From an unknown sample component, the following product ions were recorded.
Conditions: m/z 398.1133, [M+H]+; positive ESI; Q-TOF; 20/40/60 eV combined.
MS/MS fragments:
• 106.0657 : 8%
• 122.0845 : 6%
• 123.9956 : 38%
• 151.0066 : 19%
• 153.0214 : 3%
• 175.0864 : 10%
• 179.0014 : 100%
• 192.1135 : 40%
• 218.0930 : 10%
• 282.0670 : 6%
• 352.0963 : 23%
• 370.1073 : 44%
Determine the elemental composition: C18H16ClN7O2. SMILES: Cc1c(NC(=O)c2ccc(-n3cnnn3)cc2Cl)cccc1N1CCNC1=O.
